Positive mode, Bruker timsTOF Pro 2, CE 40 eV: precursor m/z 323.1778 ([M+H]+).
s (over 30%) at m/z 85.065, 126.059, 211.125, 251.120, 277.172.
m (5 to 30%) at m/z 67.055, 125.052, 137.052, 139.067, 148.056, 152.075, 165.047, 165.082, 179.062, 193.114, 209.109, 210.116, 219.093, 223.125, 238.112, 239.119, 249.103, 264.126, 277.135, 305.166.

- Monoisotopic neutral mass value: 322.1693
- Formula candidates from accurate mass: C19H27ClO2 (+1.8 ppm), C17H23FN2O3 (+3.9 ppm), C14H24F6O (-8.1 ppm), C16H31ClO2S (-8.7 ppm); 30 CHNOPSFCl formulas within 10 ppm
- Which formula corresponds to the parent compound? C17H23FN2O3
- SMILES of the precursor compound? O=C(Nc1ccc(NCC2CCCO2)c(F)c1)C1CCCCO1
